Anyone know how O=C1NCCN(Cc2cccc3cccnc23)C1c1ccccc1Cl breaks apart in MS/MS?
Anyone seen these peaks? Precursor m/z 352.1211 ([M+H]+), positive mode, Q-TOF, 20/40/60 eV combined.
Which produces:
| peak_mz | intensity |
| ---: | ---: |
| 115.055 | 8 |
| 116.051 | 4 |
| 141.058 | 9 |
| 142.066 | 100 |
| 147.093 | 8 |
| 175.087 | 19 |
| 210.056 | 15 |
| 324.126 | 12 |
| 334.112 | 5 |
| 352.121 | 51 |
CCS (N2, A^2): 176.1
